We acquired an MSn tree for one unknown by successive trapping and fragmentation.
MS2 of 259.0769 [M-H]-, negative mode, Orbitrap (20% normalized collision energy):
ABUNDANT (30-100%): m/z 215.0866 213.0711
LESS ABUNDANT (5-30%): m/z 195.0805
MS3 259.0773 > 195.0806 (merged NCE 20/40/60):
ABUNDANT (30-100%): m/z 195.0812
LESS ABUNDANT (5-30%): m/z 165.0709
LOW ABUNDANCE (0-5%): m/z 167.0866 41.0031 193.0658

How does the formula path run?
C15H12FO3- -(CHFO2)-> C14H11O-
FORMULA: C15H13FO3
SMILES: CC(O)(C(=O)O)c1ccc(-c2ccccc2)c(F)c1
